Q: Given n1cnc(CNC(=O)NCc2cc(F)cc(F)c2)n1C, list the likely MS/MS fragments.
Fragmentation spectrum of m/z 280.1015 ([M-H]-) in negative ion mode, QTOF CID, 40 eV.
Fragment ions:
# Ion m/z	rel_int
82.041	25
93.015	54
113.021	100
168.026	2
168.030	5
